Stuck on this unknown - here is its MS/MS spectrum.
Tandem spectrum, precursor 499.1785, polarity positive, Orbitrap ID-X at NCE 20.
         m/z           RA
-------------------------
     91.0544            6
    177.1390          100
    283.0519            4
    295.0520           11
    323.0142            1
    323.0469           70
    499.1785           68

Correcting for [M+H]+, the parent compound comes out at 499.1785 - 1.0073 = 498.1712 Da.
Within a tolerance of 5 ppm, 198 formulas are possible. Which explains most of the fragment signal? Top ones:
C15H22F4N10O5 +0.3 ppm, 100%
C19H26N6O10 +0.4 ppm, 100%
C30H27ClN2O3 +0.4 ppm, 100%
C29H27N2O4P +0.8 ppm, 100%
C26H25F3N4OS +2.2 ppm, 100%
Fragment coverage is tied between C26H25F3N4OS and C19H26N6O10; the assignment is C26H25F3N4OS (+2.2 ppm, RDBE 15).
Key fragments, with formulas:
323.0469 C15H10F3N2OS+, loss of C11H16N2
295.0520 C14H10F3N2S+, loss of C12H16N2O
283.0519 C13H10F3N2S+, loss of C13H16N2O
177.1390 C11H17N2+, loss of C15H9F3N2OS
91.0544 C7H7+, loss of C19H19F3N4OS; benzyl/tropylium
Observed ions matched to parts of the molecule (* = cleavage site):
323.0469 *C(=O)CSc1nc2c(c(C(F)(F)F)n1)CCc1ccccc1-2
295.0520 *CSc1nc2c(c(C(F)(F)F)n1)CCc1ccccc1-2
283.0519 *Sc1nc2c(c(C(F)(F)F)n1)CCc1ccccc1-2
177.1390 *N1CCN(Cc2ccccc2)CC1
Result: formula C26H25F3N4OS, SMILES O=C(CSc1nc2c(c(C(F)(F)F)n1)CCc1ccccc1-2)N1CCN(Cc2ccccc2)CC1
